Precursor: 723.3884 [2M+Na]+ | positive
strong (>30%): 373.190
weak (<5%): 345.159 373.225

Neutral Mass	350.1994
Formula	C22H26N2O2
Smiles	C(=O)(Nc1ccc(NC2CCOCC2)cc1)c1ccc(C2CCC2)cc1
Instrument	Bruker timsTOF Pro 2
Collision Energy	60 eV
Ccs	283.7
